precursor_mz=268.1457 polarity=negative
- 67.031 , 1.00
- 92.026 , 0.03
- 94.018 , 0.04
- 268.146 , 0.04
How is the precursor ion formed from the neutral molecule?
[M-H]-
Monoisotopic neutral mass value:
269.1528
Formulas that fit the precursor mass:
C8H21ClFN7 (-0.5 ppm), C16H19N3O (+0.6 ppm), C8H23N5O3S (+3.0 ppm), C9H24N3O4P (+9.4 ppm); 12 CHNOPSFCl formulas within 10 ppm
Molecular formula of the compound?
C16H19N3O
Name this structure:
N-{6-methyl-6,7,8,9-tetrahydro-5H-benzo[7]annulen-5-yl}-1H-pyrazole-4-carboxamide
Putative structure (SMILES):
CC1CCCc2ccccc2C1NC(=O)c1cn[nH]c1
Instrument:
Bruker timsTOF Pro 2
Collision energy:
40 eV
Collision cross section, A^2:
173.9
